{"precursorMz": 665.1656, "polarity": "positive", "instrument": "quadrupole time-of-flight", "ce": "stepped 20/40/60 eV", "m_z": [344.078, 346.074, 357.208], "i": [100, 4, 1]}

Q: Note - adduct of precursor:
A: [2M+Na]+
Q: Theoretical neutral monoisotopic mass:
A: 321.0880
Q: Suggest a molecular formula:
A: C15H16ClN3O3
